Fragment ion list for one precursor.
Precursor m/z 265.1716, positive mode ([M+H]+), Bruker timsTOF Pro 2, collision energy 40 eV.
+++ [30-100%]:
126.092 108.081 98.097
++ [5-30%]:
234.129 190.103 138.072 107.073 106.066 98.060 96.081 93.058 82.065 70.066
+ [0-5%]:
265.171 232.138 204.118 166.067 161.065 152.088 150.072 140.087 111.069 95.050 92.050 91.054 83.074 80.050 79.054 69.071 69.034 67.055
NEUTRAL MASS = 264.1638
PRECURSOR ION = C15H22FN2O+
FORMULA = C15H21FN2O
SMILES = CCc1cc(NC(=O)C2CCN(C)CC2)ccc1F
